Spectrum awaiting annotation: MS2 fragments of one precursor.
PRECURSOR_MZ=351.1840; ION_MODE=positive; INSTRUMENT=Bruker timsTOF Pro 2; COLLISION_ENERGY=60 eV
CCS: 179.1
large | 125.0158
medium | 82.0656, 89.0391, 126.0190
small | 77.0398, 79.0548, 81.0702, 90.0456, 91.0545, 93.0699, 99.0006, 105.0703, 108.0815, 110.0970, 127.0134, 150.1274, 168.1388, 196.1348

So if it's [M+H]+, the molecule itself is 351.1840 - 1.0073 = 350.1767 Da.
Accurate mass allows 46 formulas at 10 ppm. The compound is C19H27ClN2O2 (+1.8 ppm, 7 rings plus double bonds).
The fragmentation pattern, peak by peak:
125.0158 C7H6Cl+, loss of C12H22N2O2; chlorobenzyl
91.0545 C7H7+, loss of C12H21ClN2O2; benzyl/tropylium
89.0391 C7H5+, loss of C12H23ClN2O2
82.0656 C5H8N+, loss of C14H20ClNO2
Fragment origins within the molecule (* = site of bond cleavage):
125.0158 *Cc1ccccc1Cl
91.0545 *Cc1ccccc1*
89.0391 *Cc1ccccc1*
82.0656 *C1CCNCC1
Compound: (2R,3R)-N-[(2-chlorophenyl)methyl]-N-methyl-2-[(piperidin-4-yl)methyl]oxolane-3-carboxamide. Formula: C19H27ClN2O2. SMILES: C(c1ccccc1Cl)N(C)C(=O)C1CCOC1CC1CCNCC1.
